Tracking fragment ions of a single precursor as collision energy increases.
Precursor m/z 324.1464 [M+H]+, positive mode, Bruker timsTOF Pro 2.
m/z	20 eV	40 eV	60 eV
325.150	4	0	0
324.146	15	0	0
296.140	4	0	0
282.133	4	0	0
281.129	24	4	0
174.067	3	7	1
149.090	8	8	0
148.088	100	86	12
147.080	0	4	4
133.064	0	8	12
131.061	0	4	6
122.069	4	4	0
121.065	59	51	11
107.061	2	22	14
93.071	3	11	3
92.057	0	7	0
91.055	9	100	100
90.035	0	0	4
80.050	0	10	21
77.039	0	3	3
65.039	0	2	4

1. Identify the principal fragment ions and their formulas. 133.064 C9H9O+, 121.065 C8H9O+, 93.071 C7H9+, 91.055 C7H7+
2. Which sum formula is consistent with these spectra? C17H17N5O2
3. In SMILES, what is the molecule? COc1ccccc1CC(=O)Nc1cccc(-n2nnnc2C)c1
4. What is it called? 2-(2-methoxyphenyl)-N-[3-(5-methyl-1H-1,2,3,4-tetrazol-1-yl)phenyl]acetamide
